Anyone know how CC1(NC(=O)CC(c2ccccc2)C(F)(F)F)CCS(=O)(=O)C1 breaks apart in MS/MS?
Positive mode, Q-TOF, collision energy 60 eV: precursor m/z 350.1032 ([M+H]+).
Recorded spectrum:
>30%: 109.045
5-30%: 133.045 [C9H6F+]
<5%: 153.052 / 133.032 [C5H9O2S+] / 127.036 [C4H6F3O+] / 83.029 / 123.061 [C8H8F+] / 103.055 [C8H7+]
